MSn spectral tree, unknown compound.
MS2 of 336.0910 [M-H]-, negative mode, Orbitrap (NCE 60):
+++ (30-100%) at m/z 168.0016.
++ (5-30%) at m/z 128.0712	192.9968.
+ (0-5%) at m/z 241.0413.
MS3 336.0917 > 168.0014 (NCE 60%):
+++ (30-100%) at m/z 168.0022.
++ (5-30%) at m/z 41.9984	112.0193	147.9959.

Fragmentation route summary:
C16H16ClFN3O2- -(C8H12N2O2)-> C8H4ClFN-
{"formula": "C16H17ClFN3O2", "smiles": "CNC(=O)C1CCCCN1C(=O)c1[nH]c2ccc(F)cc2c1Cl", "name": "1-(3-chloro-5-fluoro-1H-indole-2-carbonyl)-N-methylpiperidine-2-carboxamide"}
